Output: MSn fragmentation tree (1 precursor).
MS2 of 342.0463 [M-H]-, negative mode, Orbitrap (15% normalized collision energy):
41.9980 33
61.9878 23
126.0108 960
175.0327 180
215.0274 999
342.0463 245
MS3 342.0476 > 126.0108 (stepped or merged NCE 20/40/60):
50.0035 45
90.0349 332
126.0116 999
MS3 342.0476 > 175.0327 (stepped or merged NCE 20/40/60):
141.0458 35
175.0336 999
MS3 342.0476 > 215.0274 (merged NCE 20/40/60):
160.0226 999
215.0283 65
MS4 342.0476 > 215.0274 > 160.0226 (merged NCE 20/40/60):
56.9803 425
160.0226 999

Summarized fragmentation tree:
C17H13ClN3OS- -(C11H8N2OS)-> C6H5ClN-
Based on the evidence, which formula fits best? C17H14ClN3OS. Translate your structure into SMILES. O=C(NCc1ccnc(-c2cccs2)c1)Nc1ccccc1Cl.
